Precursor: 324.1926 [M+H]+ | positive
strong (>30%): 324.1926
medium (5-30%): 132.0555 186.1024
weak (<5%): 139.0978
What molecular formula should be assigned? C17H21N7. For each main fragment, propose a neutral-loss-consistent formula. 186.1024 C11H12N3+, 132.0555 C7H6N3+. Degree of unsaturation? 11. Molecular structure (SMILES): CN(C)c1cc(NC2CCN(c3cc(C#N)ccn3)CC2)ncn1. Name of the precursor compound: 2-(4-{[6-(dimethylamino)pyrimidin-4-yl]amino}piperidin-1-yl)pyridine-4-carbonitrile. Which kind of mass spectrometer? Orbitrap ID-X. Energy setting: 20% (normalized).
